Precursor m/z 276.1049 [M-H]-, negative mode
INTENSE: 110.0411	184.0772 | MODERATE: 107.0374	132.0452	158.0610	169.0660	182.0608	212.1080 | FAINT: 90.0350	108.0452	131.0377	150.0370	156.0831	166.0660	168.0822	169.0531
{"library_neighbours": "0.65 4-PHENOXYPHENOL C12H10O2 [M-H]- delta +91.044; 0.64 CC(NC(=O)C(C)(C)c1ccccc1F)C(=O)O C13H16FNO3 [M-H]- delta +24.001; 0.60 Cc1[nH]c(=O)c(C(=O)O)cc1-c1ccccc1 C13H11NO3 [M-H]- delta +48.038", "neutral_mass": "277.1114", "candidate_formulas": "C10H20ClN5S (-2.2 ppm), C15H16FNO3 (+2.7 ppm), C15H19NO2S (-5.3 ppm), C9H17FN5O2P (+6.4 ppm), C18H15NO2 (+6.8 ppm); 22 CHNOPSFCl formulas within 10 ppm", "formula": "C15H16FNO3", "fragments": "184.0772 C12H10NO-, 132.0452 C8H6NO-, 110.0411 C6H5FN-", "smiles": "O=C(CC1=CCCCC1)Nc1cc(C(=O)O)ccc1F", "instrument": "Bruker timsTOF Pro 2", "collision_energy": "40 eV"}
